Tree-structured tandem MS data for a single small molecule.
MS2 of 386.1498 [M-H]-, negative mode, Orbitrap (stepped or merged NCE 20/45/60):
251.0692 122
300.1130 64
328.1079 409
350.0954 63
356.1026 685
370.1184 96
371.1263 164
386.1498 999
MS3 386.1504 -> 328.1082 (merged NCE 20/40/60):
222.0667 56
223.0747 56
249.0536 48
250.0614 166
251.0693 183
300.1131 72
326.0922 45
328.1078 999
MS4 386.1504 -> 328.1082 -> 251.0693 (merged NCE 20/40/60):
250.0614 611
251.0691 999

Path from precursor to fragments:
C23H20N3O3- -(C3H6O)-> C20H14N3O2-
Give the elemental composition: C23H21N3O3
Candidate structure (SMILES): COc1cc2ncnc(Nc3ccc(Oc4ccccc4)cc3C)c2cc1OC
Give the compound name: APS-2-79
